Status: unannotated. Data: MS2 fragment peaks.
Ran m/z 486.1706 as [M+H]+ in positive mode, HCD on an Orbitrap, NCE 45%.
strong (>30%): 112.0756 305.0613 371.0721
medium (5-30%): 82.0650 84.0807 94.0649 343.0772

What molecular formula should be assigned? C24H25ClFN5O3
Proposed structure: CN(C)CC=CC(=O)Nc1cc2c(Nc3ccc(F)c(Cl)c3)ncnc2cc1OC1CCOC1
Chemical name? Afatinib
